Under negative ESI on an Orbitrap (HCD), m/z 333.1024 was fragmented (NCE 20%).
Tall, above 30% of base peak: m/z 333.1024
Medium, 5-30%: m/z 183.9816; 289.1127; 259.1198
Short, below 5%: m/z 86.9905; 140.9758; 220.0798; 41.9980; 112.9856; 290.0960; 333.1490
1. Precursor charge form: [M-H]-
2. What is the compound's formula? C15H18N4O3S
3. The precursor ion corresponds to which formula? C15H17N4O3S-
4. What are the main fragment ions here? 289.1127 C14H17N4OS-, 183.9816 C5H2N3O3S-, 140.9758 C4HN2O2S-
5. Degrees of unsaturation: 9
6. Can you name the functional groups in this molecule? amide, thioether, benzene ring
7. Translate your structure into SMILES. CCCCc1ccc(NC(=O)CSc2n[nH]c(=O)[nH]c2=O)cc1
